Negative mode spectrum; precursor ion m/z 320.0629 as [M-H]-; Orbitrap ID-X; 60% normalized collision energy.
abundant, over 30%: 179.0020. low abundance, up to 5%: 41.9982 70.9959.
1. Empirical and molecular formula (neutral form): C15H16ClN3OS
2. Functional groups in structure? amide, benzene ring, aryl chloride
3. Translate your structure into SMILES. O=C(Nc1nnc(C2CCCCC2)s1)c1ccc(Cl)cc1
